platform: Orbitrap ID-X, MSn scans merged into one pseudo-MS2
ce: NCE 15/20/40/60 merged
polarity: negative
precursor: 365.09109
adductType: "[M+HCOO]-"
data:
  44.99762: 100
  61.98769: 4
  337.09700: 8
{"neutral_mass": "320.0943", "candidate_formulas": "C11H22F2O4S2 (+0.4 ppm), C14H21FO3S2 (+4.0 ppm), C14H16N4O3S (-4.4 ppm); 35 CHNOPSFCl formulas within 5 ppm", "formula": "C14H16N4O3S", "smiles": "CC(=O)c1ccc(S(=O)(=O)N2CC(Cn3cncn3)C2)cc1"}
